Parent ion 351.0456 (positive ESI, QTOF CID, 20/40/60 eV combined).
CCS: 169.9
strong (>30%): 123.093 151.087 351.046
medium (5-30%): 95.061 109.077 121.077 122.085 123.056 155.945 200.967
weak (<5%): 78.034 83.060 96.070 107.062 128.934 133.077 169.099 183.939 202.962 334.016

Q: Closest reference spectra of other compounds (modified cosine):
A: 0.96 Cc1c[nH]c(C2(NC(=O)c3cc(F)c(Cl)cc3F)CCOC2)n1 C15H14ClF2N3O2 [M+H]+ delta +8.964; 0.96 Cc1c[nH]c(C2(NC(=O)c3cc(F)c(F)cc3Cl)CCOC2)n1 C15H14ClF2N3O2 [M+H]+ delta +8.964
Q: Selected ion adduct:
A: [M+H]+
Q: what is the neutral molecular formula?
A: C14H15BrN4O2
Q: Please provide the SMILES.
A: C1OCCC1(NC(=O)c1ccncc1Br)c1nc(C)c[nH]1
